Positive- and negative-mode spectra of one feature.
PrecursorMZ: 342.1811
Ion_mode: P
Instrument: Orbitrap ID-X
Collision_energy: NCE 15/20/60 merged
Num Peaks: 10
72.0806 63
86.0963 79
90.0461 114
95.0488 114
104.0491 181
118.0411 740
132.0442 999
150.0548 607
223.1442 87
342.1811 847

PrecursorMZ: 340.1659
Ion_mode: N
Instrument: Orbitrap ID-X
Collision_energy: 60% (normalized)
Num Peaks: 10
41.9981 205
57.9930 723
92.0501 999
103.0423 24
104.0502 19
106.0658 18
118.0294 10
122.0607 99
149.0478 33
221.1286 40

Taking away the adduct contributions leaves 341.1738 from 342.1811 as [M+H]+, 341.1732 from 340.1659 as [M-H]-.
Formula	C19H23N3O3
Fragments	from the [M-H]- precursor, 221.1286 C12H17N2O2-; 122.0607 C7H8NO-; 92.0501 C6H6N-; 57.9930 CNO2-; 41.9981 CNO-
Class	Benzene and substituted derivatives / N-phenylureas
Smiles	CCCCN(Cc1ccc(C(=O)NO)cc1)C(=O)Nc1ccccc1
Name	Nexturastat A
